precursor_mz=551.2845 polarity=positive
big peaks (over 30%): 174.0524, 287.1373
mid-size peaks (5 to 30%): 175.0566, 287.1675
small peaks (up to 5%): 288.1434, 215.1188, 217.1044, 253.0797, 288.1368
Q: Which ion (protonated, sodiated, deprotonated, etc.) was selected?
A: [2M+Na]+
Q: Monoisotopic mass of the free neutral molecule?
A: 264.1474
Q: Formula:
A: C14H20N2O3
Q: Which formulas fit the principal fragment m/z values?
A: 287.1373 C14H20N2NaO3+
Q: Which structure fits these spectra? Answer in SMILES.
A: CCc1ccnc(C(=O)N2CC(OC)CC2CO)c1
Q: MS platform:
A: Bruker timsTOF Pro 2
Q: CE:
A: 60 eV
Q: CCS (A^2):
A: 230.7
